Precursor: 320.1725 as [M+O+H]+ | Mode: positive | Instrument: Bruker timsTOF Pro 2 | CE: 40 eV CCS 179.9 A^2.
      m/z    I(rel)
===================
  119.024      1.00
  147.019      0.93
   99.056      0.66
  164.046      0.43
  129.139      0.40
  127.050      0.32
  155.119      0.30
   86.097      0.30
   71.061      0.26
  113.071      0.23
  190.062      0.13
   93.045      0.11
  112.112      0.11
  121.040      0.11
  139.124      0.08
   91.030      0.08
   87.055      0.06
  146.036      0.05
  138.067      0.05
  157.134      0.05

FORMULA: C15H21N5O2
FRAGMENTS: 164.046 C7H6N3O2+; 155.119 C8H15N2O+; 147.019 C7H3N2O2+; 119.024 C6H3N2O+; 99.056 C4H7N2O+
SMILES: CCn1cc(OC2CCCC2NC(=O)c2cncn2C)cn1
